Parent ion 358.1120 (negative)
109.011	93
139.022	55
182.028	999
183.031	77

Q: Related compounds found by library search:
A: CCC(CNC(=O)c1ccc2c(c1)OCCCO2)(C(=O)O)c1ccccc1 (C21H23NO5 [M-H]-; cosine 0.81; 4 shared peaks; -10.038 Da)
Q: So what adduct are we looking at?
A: [M-H]-
Q: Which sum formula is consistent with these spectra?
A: C19H21NO4S
Q: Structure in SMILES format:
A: CCC(CNC(=O)c1cc2c(s1)CCOC2)(C(=O)O)c1ccccc1
Q: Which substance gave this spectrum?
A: 2-phenyl-2-[({4H,6H,7H-thieno[3,2-c]pyran-2-yl}formamido)methyl]butanoic acid
Q: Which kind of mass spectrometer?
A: Bruker timsTOF Pro 2
Q: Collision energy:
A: 20/40/60 eV combined
Q: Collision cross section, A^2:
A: 261.0
